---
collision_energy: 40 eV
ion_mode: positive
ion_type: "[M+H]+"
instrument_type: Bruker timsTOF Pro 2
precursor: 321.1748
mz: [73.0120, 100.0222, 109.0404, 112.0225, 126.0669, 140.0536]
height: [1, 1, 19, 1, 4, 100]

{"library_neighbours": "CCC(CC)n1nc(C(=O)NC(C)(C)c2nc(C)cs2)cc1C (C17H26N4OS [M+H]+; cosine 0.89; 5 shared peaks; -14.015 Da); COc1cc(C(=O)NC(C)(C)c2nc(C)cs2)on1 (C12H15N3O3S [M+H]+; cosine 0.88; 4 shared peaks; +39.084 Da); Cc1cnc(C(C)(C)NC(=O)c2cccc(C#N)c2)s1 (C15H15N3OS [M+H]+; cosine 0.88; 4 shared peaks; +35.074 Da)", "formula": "C16H24N4OS", "precursor_ion": "C16H25N4OS+", "smiles": "Cc1csc(C(C)(C)NC(=O)c2cc(C)n(C(C)(C)C)n2)n1"}
